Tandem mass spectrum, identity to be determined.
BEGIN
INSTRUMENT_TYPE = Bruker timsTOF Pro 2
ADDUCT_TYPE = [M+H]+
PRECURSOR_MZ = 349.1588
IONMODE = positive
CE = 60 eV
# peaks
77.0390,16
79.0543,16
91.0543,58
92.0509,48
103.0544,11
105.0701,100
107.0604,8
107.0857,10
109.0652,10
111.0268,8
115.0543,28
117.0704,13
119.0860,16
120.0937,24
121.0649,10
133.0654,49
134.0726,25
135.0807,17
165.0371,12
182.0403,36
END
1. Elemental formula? C18H24N2O3S
2. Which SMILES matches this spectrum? CCOc1cc(C)c(C(C)C)cc1S(=O)(=O)NCc1ccccn1
3. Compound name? 2-ethoxy-4-methyl-5-(propan-2-yl)-N-[(pyridin-2-yl)methyl]benzene-1-sulfonamide
